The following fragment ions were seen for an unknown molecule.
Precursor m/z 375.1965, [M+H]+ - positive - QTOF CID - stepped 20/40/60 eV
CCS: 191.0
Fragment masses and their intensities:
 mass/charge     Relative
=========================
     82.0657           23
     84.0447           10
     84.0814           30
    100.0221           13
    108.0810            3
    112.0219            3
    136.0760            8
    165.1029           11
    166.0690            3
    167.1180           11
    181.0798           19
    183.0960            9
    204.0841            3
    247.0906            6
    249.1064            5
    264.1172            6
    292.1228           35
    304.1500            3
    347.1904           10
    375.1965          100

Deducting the [M+H]+ adduct from the precursor gives 375.1965 - 1.0073 = 374.1892 Da.
Of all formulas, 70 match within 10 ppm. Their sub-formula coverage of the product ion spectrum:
C18H26N6OS +0.9 ppm, 99%
C17H28ClFN4O2 +2.0 ppm, 84%
C16H28FN4O3P +2.5 ppm, 84%
C17H30N2O5S +4.5 ppm, 89%
Highest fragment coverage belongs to C18H26N6OS, which deviates by +0.9 ppm and has RDBE 9.
The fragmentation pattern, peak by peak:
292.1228 C13H18N5OS+, loss of C5H9N
183.0960 C9H15N2S+, loss of C9H12N4O
181.0798 C9H13N2S+, loss of C9H14N4O
100.0221 C4H6NS+, loss of C14H21N5O
84.0814 C5H10N+, loss of C13H17N5OS; tetrahydropyridinium (piperidine type)
84.0447 C4H6NO+, loss of C14H21N5S
82.0657 C5H8N+, loss of C13H19N5OS
Fragment-to-structure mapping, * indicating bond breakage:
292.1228 *n1nnc(C(=O)N2CCC(c3nc(C)cs3)CC2)c1C
183.0960 *N1CCC(c2nc(C)cs2)CC1
181.0798 *N1CCC(c2nc(C)cs2)CC1
100.0221 *c1nc(C)cs1
The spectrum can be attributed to 4-(4-methyl-1,3-thiazol-2-yl)-1-[5-methyl-1-(piperidin-4-yl)-1H-1,2,3-triazole-4-carbonyl]piperidine, C18H26N6OS, Cc1csc(C2CCN(C(=O)c3nnn(C4CCNCC4)c3C)CC2)n1.
